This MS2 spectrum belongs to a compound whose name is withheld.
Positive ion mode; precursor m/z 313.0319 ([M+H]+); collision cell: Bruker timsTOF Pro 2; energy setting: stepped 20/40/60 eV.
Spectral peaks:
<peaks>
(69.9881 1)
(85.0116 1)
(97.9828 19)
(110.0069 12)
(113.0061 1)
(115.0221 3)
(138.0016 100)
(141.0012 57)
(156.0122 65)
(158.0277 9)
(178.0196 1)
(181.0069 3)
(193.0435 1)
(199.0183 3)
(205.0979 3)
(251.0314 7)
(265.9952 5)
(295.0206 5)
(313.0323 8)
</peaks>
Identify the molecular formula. C12H12N2O4S2
Predicted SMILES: COc1csc(C(=O)NCCc2nc(C(=O)O)cs2)c1
Compound: 2-{2-[(4-methoxythiophen-2-yl)formamido]ethyl}-1,3-thiazole-4-carboxylic acid
